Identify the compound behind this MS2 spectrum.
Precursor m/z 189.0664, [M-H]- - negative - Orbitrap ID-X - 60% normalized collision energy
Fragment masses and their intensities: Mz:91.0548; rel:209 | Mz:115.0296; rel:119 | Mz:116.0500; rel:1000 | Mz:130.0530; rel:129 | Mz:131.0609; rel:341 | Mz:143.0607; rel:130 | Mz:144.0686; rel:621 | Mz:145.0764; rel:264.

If [M-H]- is correct, the neutral compound is 189.0664 + 1.0073 = 190.0737 Da.
5 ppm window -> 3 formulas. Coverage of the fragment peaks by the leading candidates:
C5H11ClN6 +1.6 ppm, 0%
C10H10N2O2 -2.9 ppm, 100%
C5H10F4N2O +3.9 ppm, 0%
For C10H10N2O2, m/z 116.0500 corresponds to C8H6N-; C5H11ClN6 offers no such fragment.
Fragment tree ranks C10H10N2O2 first (-2.9 ppm, RDBE 7).
Annotated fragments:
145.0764 C9H9N2-, loss of carbon dioxide (CO2)
144.0686 C9H8N2-, loss of CHO2
143.0607 C9H7N2-, loss of formic acid (or H2O + CO) (CH2O2)
131.0609 C8H7N2-, loss of C2H2O2
130.0530 C8H6N2-, loss of C2H3O2
116.0500 C8H6N-, loss of C2H3NO2
115.0296 C7H3N2-, loss of C3H6O2
Structural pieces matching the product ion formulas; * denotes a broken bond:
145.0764 *Cn1cnc2cc(C)ccc21
144.0686 *Cn1cnc2cc(C)ccc21
143.0607 *Cn1cnc2cc(C)ccc21
131.0609 *n1cnc2cc(C)ccc21
Result: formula C10H10N2O2, SMILES Cc1ccc2c(c1)ncn2CC(=O)O
